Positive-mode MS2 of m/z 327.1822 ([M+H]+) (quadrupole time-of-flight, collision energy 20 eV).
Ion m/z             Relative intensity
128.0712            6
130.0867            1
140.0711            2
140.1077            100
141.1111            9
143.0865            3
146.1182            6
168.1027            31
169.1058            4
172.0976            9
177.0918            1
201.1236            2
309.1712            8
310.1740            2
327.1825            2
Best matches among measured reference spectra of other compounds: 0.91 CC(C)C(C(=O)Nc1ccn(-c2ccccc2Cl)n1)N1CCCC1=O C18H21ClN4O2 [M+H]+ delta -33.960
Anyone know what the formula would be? C18H22N4O2
Elucidated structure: CC(C)C(C(=O)Nc1ccn(-c2ccccc2)n1)N1CCCC1=O
